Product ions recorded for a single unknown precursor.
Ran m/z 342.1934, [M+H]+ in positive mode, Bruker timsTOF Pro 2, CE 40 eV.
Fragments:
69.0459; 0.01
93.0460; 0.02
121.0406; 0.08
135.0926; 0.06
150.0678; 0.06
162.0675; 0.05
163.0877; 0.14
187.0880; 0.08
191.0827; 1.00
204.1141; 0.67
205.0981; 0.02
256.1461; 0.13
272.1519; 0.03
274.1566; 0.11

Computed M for [M+H]+: 342.1934 - 1.0073 = 341.1861
Elemental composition C18H23N5O2 (+2.8 ppm, RDBE 10), picked from 32 formulas within 10 ppm.
Interpretation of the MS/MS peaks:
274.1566 C15H20N3O2+, loss of C3H4N2
256.1461 C15H18N3O+, loss of C3H6N2O
204.1141 C11H14N3O+, loss of C7H10N2O
191.0827 C10H11N2O2+, loss of C8H13N3
187.0880 C11H11N2O+, loss of C7H13N3O
163.0877 C9H11N2O+, loss of C9H13N3O
121.0406 C6H5N2O+, loss of C12H19N3O
Rough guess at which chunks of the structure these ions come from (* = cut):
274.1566 *C1CCN(C(=O)c2ccnc(NC(=O)C(C)C)c2)CC1
204.1141 *Nc1cc(C(=O)N2CCC(*)CC2)ccn1
191.0827 *C(=O)c1ccnc(NC(=O)C(C)C)c1
187.0880 *c1cc(C(=O)N2CCC(*)CC2)ccn1
So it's N1(C(=O)c2ccnc(NC(=O)C(C)C)c2)CCC(n2ccnc2)CC1, which fits C18H23N5O2.
